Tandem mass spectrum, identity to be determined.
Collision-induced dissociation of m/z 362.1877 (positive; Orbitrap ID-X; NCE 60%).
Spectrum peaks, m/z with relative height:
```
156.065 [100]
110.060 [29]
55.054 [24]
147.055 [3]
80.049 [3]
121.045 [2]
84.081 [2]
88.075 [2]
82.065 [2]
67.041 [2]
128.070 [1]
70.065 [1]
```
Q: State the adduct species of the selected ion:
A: [M+H]+
Q: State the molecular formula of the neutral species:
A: C19H24FN3O3
Q: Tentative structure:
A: CCCc1nc(C(=O)NCC(c2ccc(F)cc2)N2CCOCC2)co1
